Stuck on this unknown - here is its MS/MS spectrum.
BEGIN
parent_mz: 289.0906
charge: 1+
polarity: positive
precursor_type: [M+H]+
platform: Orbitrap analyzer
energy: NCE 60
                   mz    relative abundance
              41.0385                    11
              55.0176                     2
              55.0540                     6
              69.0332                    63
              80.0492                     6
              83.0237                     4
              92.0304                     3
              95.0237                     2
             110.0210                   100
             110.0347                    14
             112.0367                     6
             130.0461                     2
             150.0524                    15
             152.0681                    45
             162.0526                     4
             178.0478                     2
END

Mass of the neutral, [M+H]+ basis: 289.0906 - 1.0073 = 288.0833 Da
Mass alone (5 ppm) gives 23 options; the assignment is C11H11F3N4O2, error -0.3 ppm, RDBE 7.
Top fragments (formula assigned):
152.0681 C6H9F3N+, loss of C5H3N3O2
150.0524 C6H7F3N+, loss of C5H5N3O2
110.0347 C4H4N3O+, loss of C7H8F3NO
110.0210 C3H3F3N+, loss of C8H9N3O2
80.0492 C5H6N+, loss of C6H6F3N3O2
55.0540 C4H7+, loss of C7H5F3N4O2
41.0385 C3H5+, loss of C8H7F3N4O2
Conclusion: 3-(1,3-oxazol-4-yl)-5-[1-(2,2,2-trifluoroethyl)pyrrolidin-3-yl]-1,2,4-oxadiazole, C11H11F3N4O2, FC(F)(F)CN1CCC(c2nc(-c3cocn3)no2)C1.
